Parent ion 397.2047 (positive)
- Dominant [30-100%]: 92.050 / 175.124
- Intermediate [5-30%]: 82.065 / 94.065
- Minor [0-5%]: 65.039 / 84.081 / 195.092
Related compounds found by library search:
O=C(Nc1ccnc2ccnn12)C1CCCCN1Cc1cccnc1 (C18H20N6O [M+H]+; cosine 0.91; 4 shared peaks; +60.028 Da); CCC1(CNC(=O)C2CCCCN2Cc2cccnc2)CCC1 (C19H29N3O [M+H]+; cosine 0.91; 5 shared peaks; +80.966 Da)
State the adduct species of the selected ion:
[M+H]+
Neutral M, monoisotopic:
396.1962
Formula:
C22H25FN4O2
For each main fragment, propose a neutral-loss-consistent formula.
94.065 C6H8N+, 92.050 C6H6N+, 82.065 C5H8N+, 65.039 C5H5+
Motif-indicating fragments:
84.081 = tetrahydropyridinium (piperidine type)
Rings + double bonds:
12
Output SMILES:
O=C(Nc1ccc(F)c(N2CCCC2=O)c1)C1CCCCN1Cc1cccnc1
Known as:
N-[4-fluoro-3-(2-oxopyrrolidin-1-yl)phenyl]-1-[(pyridin-3-yl)methyl]piperidine-2-carboxamide
Instrument:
Bruker timsTOF Pro 2
Collision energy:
60 eV
Collision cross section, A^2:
187.1
